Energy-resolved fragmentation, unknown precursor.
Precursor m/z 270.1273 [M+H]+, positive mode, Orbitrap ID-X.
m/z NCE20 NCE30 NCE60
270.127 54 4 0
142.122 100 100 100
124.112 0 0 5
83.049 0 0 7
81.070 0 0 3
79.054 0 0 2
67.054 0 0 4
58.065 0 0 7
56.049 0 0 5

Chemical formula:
C12H19N3O2S
Tentative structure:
CC(C(=O)Nc1nccs1)N1CCC(CO)CC1
